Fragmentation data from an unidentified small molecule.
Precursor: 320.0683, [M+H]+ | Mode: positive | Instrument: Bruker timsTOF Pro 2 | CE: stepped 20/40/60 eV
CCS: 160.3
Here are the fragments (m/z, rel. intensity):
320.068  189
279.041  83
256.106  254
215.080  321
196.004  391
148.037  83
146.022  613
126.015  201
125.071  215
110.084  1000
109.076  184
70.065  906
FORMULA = C12H12F3N3O2S
SMILES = N#CCCN(C1CC1)S(=O)(=O)c1ccc(C(F)(F)F)cn1
